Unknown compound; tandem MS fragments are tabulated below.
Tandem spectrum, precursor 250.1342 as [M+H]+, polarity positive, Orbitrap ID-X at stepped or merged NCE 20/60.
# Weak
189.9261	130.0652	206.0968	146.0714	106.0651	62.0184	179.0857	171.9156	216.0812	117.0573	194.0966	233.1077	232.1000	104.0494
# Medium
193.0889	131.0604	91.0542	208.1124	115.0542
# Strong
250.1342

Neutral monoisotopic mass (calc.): 249.1266. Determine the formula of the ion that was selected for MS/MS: C16H16N3+. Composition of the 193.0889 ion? C14H11N+. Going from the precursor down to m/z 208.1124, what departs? CH2N2. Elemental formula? C16H15N3. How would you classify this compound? Benzazepines / Dibenzazepines. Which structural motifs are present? aniline nitrogen, guanidine, benzene ring. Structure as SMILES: NC1=NCC2c3ccccc3Cc3ccccc3N12. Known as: epinastine.
